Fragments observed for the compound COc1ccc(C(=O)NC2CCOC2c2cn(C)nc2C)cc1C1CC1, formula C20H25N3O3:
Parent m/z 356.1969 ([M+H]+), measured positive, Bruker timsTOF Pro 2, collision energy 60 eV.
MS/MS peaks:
STRONG (>30%): 115.0548 / 175.0762 / 91.0547 / 132.0575 / 104.0626 / 131.0498
MEDIUM (5-30%): 103.0546 / 117.0703 / 147.0814 / 78.0473 / 77.0394 / 173.0608 / 107.0500 / 79.0547 / 128.0625 / 145.0294
WEAK (<5%): 89.0392 / 145.0649 / 117.0339 / 109.0766
